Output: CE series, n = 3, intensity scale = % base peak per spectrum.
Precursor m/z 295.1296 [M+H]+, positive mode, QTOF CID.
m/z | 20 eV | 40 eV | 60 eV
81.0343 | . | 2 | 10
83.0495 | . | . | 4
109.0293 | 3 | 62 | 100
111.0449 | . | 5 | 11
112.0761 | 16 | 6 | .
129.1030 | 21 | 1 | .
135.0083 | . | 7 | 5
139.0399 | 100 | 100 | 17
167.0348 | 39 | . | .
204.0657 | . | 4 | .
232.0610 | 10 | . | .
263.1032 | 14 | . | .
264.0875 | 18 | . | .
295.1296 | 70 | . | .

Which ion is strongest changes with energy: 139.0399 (C7H7O3+) at the low end, 109.0293 (C6H5O2+) at the high end.
Q: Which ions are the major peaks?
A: 264.0875 C13H14NO5+; 263.1032 C13H15N2O4+; 167.0348 C8H7O4+; 139.0399 C7H7O3+; 129.1030 C6H13N2O+; 112.0761 C6H10NO+; 111.0449 C6H7O2+; 109.0293 C6H5O2+
Q: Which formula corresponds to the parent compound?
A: C14H18N2O5
Q: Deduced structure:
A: COC(=O)Cc1occc1C(=O)NC1CCC(=O)N(C)C1
